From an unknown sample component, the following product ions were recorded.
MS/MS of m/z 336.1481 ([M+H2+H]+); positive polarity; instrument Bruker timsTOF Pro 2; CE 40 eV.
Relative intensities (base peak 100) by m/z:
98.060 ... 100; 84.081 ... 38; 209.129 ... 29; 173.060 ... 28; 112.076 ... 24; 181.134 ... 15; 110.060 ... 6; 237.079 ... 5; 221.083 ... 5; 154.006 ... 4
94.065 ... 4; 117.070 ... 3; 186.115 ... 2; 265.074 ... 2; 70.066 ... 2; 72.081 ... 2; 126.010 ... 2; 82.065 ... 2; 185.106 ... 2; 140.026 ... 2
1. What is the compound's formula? C15H19N5O2S
2. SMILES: CCc1ncsc1C(=O)NC1CCCN(c2ccn(C)n2)C1=O
3. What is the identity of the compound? 4-ethyl-N-[1-(1-methyl-1H-pyrazol-3-yl)-2-oxopiperidin-3-yl]-1,3-thiazole-5-carboxamide
